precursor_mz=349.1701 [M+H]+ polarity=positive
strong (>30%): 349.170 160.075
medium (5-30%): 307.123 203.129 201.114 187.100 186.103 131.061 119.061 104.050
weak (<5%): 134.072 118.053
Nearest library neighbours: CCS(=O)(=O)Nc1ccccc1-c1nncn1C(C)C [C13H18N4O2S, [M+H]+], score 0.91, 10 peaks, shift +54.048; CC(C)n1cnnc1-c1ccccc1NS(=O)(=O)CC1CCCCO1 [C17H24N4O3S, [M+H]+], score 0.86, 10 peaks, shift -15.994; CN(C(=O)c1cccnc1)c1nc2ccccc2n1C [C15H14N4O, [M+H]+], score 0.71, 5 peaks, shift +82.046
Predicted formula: C17H24N4O2S
Neutral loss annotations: C3H6 (propene) to 307.123
Enter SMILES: C1CCCC1CS(=O)(=O)Nc1ccccc1-c1nncn1C(C)C
Instrument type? Bruker timsTOF Pro 2
CE: 20/40/60 eV combined
Collision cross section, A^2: 182.9
